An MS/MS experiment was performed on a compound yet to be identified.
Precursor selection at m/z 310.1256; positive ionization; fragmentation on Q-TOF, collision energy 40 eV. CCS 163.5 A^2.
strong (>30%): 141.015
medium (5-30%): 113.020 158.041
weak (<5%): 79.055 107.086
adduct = [M+H]+
formula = C16H17F2NO3
smiles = Fc1ccc(F)cc1C(=O)N1C(C(=O)O)CC2CCCCC21
